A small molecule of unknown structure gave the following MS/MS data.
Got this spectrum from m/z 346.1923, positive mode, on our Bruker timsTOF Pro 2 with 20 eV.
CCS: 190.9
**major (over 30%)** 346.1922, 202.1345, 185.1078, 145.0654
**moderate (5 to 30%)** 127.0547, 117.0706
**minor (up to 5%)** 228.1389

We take [M+H]+, so the intact neutral weighs 346.1923 - 1.0073 = 345.1850 Da.
Q: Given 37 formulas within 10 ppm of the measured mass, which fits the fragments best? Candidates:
C9H22F3N9O2 +0.5 ppm, 93%
C19H24FN3O2 -0.7 ppm, 100%
C10H26F2N7O2P -1.0 ppm, 100%
C22H23N3O +2.6 ppm, 100%
C19H27N3OS -7.1 ppm, 100%
Tied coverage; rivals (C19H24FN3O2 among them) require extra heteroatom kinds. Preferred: C22H23N3O, +2.6 ppm, RDBE 13.
Key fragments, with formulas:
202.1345 C12H16N3+, loss of C10H8O
185.1078 C12H13N2+, loss of C10H11NO
145.0654 C10H9O+, loss of C12H15N3
127.0547 C10H7+, loss of C12H17N3O
117.0706 C9H9+, loss of C13H15N3O
Annotated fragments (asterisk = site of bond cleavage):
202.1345 *NC1CCN(c2ccccc2C#N)CC1
185.1078 *C1CCN(c2ccccc2C#N)CC1
145.0654 *C(=O)C1CC1c1ccccc1
117.0706 *C1CC1c1ccccc1
Spectrum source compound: N#Cc1ccccc1N1CCC(NC(=O)C2CC2c2ccccc2)CC1, C22H23N3O.
